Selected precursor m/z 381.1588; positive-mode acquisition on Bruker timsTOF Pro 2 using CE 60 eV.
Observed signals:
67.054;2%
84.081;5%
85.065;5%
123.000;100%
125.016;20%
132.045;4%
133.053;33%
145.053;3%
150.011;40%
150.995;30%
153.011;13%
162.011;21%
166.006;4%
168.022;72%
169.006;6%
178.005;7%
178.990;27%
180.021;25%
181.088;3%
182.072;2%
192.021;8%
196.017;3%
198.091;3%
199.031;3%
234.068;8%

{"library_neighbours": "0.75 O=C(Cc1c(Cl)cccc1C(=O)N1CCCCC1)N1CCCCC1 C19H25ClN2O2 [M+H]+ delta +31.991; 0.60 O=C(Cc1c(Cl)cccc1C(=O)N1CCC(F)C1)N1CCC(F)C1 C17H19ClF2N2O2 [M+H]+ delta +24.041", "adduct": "[M+H]+", "neutral_mass": "380.1503", "formula": "C19H25ClN2O4", "fragments": "168.022 C8H7ClNO+, 150.011 C8H5ClN+, 123.000 C7H4Cl+", "diagnostic_ions": "125.016 = chlorobenzyl", "rdbe": "8", "smiles": "CC1(CO)CCN1C(=O)Cc1c(Cl)cccc1C(=O)N1CCC1(C)CO"}
